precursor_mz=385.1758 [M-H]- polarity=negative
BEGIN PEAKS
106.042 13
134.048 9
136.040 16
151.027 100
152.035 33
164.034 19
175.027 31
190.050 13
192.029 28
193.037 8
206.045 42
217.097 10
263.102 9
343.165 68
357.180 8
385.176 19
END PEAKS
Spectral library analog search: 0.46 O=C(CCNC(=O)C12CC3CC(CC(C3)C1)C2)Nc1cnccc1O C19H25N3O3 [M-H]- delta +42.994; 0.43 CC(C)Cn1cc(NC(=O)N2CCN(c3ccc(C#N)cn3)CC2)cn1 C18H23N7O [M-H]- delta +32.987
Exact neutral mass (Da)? 386.1842
Assigned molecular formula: C21H26N2O5
Label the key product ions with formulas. 343.165 C19H23N2O4-; 206.045 C10H8NO4-; 151.027 C7H5NO3-
SMILES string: COc1ccc(CC(C)(C)NCC(O)c2cc(O)cc3c2OCC(=O)N3)cc1
Identify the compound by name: Olodaterol
Instrument: Orbitrap ID-X
Which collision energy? NCE 45
